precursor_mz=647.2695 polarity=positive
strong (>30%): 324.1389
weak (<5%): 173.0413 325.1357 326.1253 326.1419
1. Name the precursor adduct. [2M+H]+
2. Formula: C15H21N3O3S
3. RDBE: 7
4. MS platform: Bruker timsTOF Pro 2
5. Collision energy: 20 eV
6. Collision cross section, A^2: 250.3
